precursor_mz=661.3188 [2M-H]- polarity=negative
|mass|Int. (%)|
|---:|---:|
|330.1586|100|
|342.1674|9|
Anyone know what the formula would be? C16H21N5O3. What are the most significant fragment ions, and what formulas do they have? 330.1586 C16H20N5O3-. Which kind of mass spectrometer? Bruker timsTOF Pro 2. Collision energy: 20/40/60 eV combined. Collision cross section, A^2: 260.5.
